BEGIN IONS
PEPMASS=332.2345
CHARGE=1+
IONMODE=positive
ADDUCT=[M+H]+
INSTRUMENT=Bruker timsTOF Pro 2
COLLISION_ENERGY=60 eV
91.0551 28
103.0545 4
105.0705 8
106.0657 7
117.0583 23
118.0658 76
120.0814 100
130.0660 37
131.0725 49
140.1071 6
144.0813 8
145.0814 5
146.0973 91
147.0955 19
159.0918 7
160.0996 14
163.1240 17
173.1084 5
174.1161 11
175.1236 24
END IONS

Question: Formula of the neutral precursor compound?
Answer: C19H29N3O2
Question: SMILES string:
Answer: C(NC(=O)CCC)c1ccccc1N1CCN(C(=O)CCC)CC1
Question: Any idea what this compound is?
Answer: N-{[2-(4-butanoylpiperazin-1-yl)phenyl]methyl}butanamide
